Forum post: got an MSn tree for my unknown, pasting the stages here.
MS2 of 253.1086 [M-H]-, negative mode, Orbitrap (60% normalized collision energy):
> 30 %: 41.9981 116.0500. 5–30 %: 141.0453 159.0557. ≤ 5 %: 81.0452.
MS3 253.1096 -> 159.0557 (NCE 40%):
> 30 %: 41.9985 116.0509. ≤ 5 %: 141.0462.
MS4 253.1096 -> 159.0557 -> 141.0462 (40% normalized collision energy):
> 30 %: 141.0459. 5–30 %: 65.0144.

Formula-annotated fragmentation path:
C14H13N4O- -(C5H6N2)-> C9H7N2O- -(H2O)-> C9H5N2-
Q: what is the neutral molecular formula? C14H14N4O
In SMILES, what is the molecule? Cc1cc(CNC(=O)c2cc3ccccc3[nH]2)n[nH]1
